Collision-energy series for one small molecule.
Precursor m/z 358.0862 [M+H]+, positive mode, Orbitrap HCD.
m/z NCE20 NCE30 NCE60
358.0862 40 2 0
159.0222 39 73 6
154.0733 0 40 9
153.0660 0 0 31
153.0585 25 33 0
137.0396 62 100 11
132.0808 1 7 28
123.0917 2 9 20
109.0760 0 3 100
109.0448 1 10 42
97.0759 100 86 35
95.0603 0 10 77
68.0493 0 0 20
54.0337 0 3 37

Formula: C14H16FN3O5S
Smiles: Cc1cnn(C)c1S(=O)(=O)NCC(Oc1ccc(F)cc1)C(=O)O
